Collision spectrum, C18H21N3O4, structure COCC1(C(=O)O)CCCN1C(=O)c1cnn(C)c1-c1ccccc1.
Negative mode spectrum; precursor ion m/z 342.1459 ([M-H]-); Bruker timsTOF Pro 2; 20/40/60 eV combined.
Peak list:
80.051 5 C5H6N-
82.067 15 C5H8N-
155.060 4 C10H7N2-
157.076 2 C10H9N2-
169.041 5 C10H5N2O-
171.044 5
172.052 25 C9H6N3O-
173.060 29
182.049 10 C11H6N2O-
183.056 35 C11H7N2O-
186.067 5 C10H8N3O-
188.083 100 C10H10N3O-
225.103 2 C14H13N2O-
238.104 3
266.131 46 C16H16N3O-
342.147 37 C18H20N3O4-
